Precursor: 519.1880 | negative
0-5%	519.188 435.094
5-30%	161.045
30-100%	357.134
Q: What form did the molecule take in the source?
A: [M-H]-
Q: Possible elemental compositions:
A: C26H32O11 (+1.6 ppm), C27H32Cl2F2N4 (-3.7 ppm), C14H31F6N8O2PS (+3.9 ppm); 211 CHNOPSFCl formulas within 5 ppm
Q: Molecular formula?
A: C26H32O11
Q: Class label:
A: Lignans, neolignans and related compounds / Lignan glycosides
Q: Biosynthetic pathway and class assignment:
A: Shikimates and Phenylpropanoids / Lignans / Furofuranoid lignans
Q: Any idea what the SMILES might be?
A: COc1cc(C2OCC3C(c4ccc(OC5OC(CO)C(O)C(O)C5O)c(OC)c4)OCC23)ccc1O
Q: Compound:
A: Epipinoresinol-4'-O-|A-D-glucoside
Q: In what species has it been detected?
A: Cistanche tubulosa, Cistanche phelypaea, Balanophora japonica, among others
Q: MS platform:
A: Orbitrap ID-X
Q: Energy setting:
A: 15% (normalized)
